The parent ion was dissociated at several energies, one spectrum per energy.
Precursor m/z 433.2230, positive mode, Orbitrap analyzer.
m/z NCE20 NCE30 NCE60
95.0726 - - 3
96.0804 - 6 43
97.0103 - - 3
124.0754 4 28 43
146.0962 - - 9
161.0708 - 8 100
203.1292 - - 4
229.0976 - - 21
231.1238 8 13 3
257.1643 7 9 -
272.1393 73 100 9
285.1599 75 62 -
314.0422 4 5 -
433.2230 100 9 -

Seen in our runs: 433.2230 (C25H29N4O3+) tops the low-energy scan, 161.0708 (C9H9N2O+) tops the high-energy scan.
Question: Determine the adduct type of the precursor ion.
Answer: [M+H]+
Question: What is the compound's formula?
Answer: C25H28N4O3
Question: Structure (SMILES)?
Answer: COc1ccc(-c2noc(C3CCN(CC(=O)Nc4ccc5c(c4)CCC5)CC3)n2)cc1
